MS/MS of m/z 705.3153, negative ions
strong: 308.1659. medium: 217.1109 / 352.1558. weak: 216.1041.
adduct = [2M-H]-
formula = C21H23NO4
fragments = 352.1558 C21H22NO4-, 308.1659 C20H22NO2-, 217.1109 C13H15NO2-
smiles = Cc1ccc(C2(C(=O)Nc3cccc(CC(=O)O)c3)CCOCC2)cc1
instrument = Bruker timsTOF Pro 2
collision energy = 40 eV
ccs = 249.7
